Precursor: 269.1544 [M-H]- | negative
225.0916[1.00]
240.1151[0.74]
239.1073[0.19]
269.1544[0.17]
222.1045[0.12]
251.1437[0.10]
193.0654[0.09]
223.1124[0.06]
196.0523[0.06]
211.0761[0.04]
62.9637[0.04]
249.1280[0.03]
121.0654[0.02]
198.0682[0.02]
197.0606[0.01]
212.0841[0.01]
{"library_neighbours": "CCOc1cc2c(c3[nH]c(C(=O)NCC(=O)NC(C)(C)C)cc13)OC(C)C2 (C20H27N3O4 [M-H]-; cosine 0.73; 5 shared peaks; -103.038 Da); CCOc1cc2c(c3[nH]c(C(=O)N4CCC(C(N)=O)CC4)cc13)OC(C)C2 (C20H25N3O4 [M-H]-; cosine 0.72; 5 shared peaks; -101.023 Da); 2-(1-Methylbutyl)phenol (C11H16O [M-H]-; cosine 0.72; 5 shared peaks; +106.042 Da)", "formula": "C18H22O2", "fragments": "251.1437 C18H19O-; 240.1151 C16H16O2-; 239.1073 C16H15O2-; 225.0916 C15H13O2-; 223.1124 C16H15O-; 222.1045 C16H14O-; 196.0523 C13H8O2-; 193.0654 C14H9O-", "class": "Benzenoids > Benzene and substituted derivatives", "smiles": "CCCc1ccc(O)c(-c2cc(CCC)ccc2O)c1", "name": "Tetrahydromagnolol", "instrument": "Orbitrap ID-X", "collision_energy": "60% (normalized)"}
